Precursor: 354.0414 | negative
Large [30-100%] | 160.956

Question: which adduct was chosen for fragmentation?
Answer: [M-H]-
Question: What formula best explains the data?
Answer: C15H15Cl2N3O3
Question: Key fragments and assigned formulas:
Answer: 160.956 C6H3Cl2O-
Question: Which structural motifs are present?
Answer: amide; benzene ring; aryl chloride
Question: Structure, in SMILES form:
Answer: C(COc1cccc(Cl)c1Cl)NC(=O)c1c(C)c(C)n[nH]c1=O
Question: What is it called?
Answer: N-[2-(2,3-dichlorophenoxy)ethyl]-5,6-dimethyl-3-oxo-2,3-dihydropyridazine-4-carboxamide
Question: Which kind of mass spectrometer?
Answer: Bruker timsTOF Pro 2
Question: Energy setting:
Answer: 60 eV
Question: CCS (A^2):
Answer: 250.2
